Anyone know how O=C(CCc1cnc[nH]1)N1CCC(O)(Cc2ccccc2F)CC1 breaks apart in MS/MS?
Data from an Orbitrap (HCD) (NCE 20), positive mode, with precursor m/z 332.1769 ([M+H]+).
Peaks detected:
* 123.0552 -> 68 (C6H7N2O+)
* 141.0659 -> 25
* 154.0861 -> 3 (C8H12NO2+)
* 192.1183 -> 64 (C12H15FN+)
* 210.1290 -> 100 (C12H17FNO+)
* 314.1673 -> 2 (C18H21FN3O+)
* 332.1768 -> 60 (C18H23FN3O2+)
